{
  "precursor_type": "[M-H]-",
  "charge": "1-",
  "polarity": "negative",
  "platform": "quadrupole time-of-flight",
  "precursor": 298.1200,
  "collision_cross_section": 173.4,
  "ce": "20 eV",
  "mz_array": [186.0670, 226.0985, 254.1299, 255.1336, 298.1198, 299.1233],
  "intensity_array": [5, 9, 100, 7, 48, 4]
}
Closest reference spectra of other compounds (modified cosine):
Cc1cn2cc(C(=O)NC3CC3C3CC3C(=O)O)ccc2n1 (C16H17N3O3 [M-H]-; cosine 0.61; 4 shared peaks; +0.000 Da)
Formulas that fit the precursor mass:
C16H17N3O3 (+1.0 ppm), C13H21ClF3NO (+3.0 ppm), C11H26ClN3S2 (+5.4 ppm), C11H23FNO5P (-8.4 ppm); 32 CHNOPSFCl formulas within 10 ppm
Provide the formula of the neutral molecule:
C16H17N3O3
Major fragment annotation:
254.1299 C15H16N3O-; 226.0985 C13H12N3O-; 186.0670 C10H8N3O-
Structural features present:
carboxylic acid, amide, benzene ring, pyrazole
Structure, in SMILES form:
O=C(O)c1cccc(C(=O)Nc2ccnn2CC2CCC2)c1
